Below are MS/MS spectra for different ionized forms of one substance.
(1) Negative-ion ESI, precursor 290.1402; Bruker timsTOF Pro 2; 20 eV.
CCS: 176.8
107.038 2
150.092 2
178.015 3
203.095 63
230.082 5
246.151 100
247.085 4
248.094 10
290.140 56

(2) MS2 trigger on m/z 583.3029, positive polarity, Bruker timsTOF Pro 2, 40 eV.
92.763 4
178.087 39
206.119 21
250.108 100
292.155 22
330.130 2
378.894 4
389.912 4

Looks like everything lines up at 291.1475 from 290.1402 as [M-H]-, 291.1478 from 583.3029 as [2M+H]+ neutral.
Question: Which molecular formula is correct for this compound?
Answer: C16H21NO4
Question: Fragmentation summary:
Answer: from the [2M+H]+ precursor, 292.155 C16H22NO4+; 250.108 C13H16NO4+; 206.119 C12H16NO2+; 178.087 C10H12NO2+
Question: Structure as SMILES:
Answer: CC(C)Oc1ccc(C(=O)O)cc1NC(=O)C(C)C1CC1
